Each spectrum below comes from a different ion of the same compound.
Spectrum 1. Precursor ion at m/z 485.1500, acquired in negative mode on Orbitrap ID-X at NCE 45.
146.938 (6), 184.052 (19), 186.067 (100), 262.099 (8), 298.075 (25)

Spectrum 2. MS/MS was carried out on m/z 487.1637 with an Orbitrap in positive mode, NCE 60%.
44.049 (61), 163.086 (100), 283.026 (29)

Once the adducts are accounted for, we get 486.1573 from 485.1500 as [M-H]-, 486.1564 from 487.1637 as [M+H]+.
{"formula": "C26H23ClN6O2", "fragments": "from the [M-H]- precursor, 298.075 C16H13ClN3O-; 262.099 C16H12N3O-; 186.067 C10H8N3O-", "smiles": "O=C(Nc1ccc(C2=NCCN2)cc1)c1ccc(C(=O)Nc2ccc(C3=NCCN3)cc2)c(Cl)c1", "name": "Wander"}
